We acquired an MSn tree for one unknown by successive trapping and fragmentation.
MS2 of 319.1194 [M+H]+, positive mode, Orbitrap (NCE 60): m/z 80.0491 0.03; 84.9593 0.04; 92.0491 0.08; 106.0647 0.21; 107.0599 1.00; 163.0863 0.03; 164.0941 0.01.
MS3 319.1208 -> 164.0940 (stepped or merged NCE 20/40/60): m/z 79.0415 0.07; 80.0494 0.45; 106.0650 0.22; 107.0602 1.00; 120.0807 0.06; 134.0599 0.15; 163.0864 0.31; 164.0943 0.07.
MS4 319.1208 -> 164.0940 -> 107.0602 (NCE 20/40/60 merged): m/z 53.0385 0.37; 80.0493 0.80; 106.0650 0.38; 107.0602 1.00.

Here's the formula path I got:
C17H20ClN2O2+ -(C8H8ClO)-> C9H12N2O+ -(C3H5O)-> C6H7N2+
Q: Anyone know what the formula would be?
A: C17H19ClN2O2
Q: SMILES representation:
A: Cc1cc(OC(C)C(=O)NCc2cccnc2)cc(C)c1Cl
